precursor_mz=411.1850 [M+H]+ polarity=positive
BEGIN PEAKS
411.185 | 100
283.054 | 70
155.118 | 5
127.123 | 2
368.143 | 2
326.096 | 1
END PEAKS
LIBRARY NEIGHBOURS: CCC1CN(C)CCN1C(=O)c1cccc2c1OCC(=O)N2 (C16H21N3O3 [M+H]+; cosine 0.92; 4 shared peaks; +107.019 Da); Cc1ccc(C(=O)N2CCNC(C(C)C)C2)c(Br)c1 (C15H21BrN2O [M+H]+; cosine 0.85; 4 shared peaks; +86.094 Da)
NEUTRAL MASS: 410.1776
FORMULA: C22H26N4O2S
GROUPS: amide; lactam; tertiary amine; benzene ring; pyridine; piperazine
SMILES: CCCN1CCN(C(=O)c2ccc3c(c2)Sc2ncccc2C(=O)N3CC)CC1
INSTRUMENT: Orbitrap ID-X
COLLISION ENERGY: 20% (normalized)
